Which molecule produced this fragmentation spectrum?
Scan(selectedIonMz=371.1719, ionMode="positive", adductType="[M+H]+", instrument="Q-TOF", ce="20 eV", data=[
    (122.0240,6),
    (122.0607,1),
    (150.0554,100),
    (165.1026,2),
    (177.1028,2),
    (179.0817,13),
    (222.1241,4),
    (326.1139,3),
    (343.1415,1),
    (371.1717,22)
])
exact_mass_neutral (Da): 370.1641. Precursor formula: C19H23N4O4+. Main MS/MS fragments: 326.1139 C17H16N3O4+, 222.1241 C11H16N3O2+, 179.0817 C9H11N2O2+, 150.0554 C8H8NO2+, 122.0240 C6H4NO2+. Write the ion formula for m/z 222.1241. C11H16N3O2+. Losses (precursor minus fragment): C2H7N (dimethylamine or ethylamine) to 326.1139. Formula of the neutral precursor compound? C19H22N4O4. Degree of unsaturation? 11. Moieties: amide; pyridine; pyrrolidine. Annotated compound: 5-[2-(2-ethoxypyridine-3-carbonyl)-2-azabicyclo[2.1.1]hexan-5-yl]-N,N-dimethyl-1,3-oxazole-4-carboxamide. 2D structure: CCOc1ncccc1C(=O)N1CC2CC1C2c1ocnc1C(=O)N(C)C.
